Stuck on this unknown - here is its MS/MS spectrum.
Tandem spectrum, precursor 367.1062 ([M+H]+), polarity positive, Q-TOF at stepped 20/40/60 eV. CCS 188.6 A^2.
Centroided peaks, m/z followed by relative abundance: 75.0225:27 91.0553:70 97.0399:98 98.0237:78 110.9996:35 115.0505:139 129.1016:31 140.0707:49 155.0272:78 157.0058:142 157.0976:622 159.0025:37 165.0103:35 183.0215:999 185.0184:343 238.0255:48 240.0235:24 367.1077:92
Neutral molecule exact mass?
366.0982
Determine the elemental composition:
C17H19ClN2O5
Rings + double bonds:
9
Inferred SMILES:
CC(C)N1C(=O)CC(NC(=O)Cc2cc(Cl)c3c(c2)OCCO3)C1=O
So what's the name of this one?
2-(8-chloro-2,3-dihydro-1,4-benzodioxin-6-yl)-N-[2,5-dioxo-1-(propan-2-yl)pyrrolidin-3-yl]acetamide
